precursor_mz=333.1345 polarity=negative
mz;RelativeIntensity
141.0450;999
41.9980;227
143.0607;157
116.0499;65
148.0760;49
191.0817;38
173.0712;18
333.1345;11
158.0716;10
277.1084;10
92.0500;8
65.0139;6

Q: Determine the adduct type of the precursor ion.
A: [M-H]-
Q: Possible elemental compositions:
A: C9H24F2N6OS2 (-1.0 ppm), C13H25F3O4S (-2.4 ppm), C19H18N4O2 (-3.6 ppm), C17H17F3N4 (+3.7 ppm), C11H20ClFN8O (-4.4 ppm); 30 CHNOPSFCl formulas within 5 ppm
Q: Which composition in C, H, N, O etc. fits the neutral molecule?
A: C19H18N4O2
Q: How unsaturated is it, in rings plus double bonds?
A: 13
Q: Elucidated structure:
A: CCC(=O)Nc1ccc(C(=O)NN=Cc2c[nH]c3ccccc23)cc1
Q: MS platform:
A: Orbitrap ID-X
Q: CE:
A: 45% (normalized)
